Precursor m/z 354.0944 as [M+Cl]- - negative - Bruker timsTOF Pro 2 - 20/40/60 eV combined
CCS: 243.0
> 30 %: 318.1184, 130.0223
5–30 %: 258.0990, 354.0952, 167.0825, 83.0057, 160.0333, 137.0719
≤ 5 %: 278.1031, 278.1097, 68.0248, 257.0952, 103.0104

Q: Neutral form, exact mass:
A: 319.1256
Q: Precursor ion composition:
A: C12H16ClF3N5O2-
Q: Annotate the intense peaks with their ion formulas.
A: 318.1184 C12H15F3N5O2-, 278.1031 C12H13FN5O2-, 167.0825 C8H11N2O2-, 137.0719 C7H9N2O-, 130.0223 C4H2F2N3-
Q: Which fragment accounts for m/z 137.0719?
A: C7H9N2O-
Q: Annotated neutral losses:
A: ClH (hydrogen chloride) to 318.1184
Q: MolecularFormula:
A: C12H16F3N5O2
Q: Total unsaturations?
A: 6
Q: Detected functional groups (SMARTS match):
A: amide; lactam; trifluoromethyl
Q: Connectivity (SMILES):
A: CN1C(=O)CCC1CC(=O)NCC(n1cncn1)C(F)(F)F
